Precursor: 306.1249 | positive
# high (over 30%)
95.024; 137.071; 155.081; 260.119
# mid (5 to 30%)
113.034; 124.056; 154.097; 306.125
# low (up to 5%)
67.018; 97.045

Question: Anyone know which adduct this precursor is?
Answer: [M+H]+
Question: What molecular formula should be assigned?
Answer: C15H16FN3O3
Question: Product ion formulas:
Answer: 260.119 C14H15FN3O+, 154.097 C7H12N3O+, 137.071 C7H9N2O+, 124.056 C7H7FN+, 95.024 C4H3N2O+
Question: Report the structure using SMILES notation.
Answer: CC(C)n1ccc(C(=O)NC(C(=O)O)c2ccccc2F)n1
Question: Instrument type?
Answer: Orbitrap ID-X
Question: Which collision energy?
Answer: stepped or merged NCE 15/20/60
